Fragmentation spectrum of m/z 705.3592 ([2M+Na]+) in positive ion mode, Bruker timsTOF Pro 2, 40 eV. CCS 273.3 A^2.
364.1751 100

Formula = C18H23N5O2
